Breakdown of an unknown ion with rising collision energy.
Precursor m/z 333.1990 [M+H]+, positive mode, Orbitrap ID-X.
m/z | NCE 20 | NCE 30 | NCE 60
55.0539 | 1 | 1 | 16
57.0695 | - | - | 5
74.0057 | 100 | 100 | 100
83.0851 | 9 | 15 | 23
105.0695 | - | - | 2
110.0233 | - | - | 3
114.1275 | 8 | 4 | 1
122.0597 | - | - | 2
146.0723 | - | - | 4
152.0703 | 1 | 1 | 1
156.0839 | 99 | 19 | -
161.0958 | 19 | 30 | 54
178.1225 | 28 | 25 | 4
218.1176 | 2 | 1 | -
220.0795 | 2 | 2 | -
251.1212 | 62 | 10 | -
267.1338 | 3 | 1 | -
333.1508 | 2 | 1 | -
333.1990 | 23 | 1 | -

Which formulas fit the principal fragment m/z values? 251.1212 C13H19N2OS+; 178.1225 C11H16NO+; 161.0958 C11H13O+; 156.0839 C8H14NS+; 83.0851 C6H11+; 74.0057 C2H4NS+; 55.0539 C4H7+. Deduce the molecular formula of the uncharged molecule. C19H28N2OS. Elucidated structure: CN(C(=S)NC(=O)c1ccc(C(C)(C)C)cc1)C1CCCCC1.
